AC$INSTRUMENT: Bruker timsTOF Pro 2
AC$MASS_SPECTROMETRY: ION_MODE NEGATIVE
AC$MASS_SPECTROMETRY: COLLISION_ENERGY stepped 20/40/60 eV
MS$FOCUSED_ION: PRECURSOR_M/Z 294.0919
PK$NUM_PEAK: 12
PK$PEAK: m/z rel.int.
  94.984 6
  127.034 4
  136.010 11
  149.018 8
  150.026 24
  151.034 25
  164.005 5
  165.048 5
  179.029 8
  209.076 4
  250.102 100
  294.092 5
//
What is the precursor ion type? [M-H]-. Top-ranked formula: C13H17N3O3S. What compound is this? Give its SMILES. Cn1nc(C)c2cc(C(=O)N(CC(=O)O)C(C)C)sc21.
